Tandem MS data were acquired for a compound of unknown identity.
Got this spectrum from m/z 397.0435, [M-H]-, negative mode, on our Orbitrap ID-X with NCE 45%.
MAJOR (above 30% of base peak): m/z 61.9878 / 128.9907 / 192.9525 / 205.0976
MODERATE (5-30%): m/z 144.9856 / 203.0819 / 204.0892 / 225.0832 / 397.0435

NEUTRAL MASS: 398.0503
PRECURSOR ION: C17H15ClFN2O4S-
FRAGMENTS: 205.0976 C11H13N2O2-, 203.0819 C11H11N2O2-, 128.9907 C6H3ClF-
FORMULA: C17H16ClFN2O4S
RDBE: 10
GROUPS: amide; methoxy; aniline nitrogen; sulfonamide; benzene ring; aryl fluoride; aryl chloride
SMILES: C(=O)(COC)N1CCc2c(NS(=O)(=O)c3cc(F)ccc3Cl)cccc21
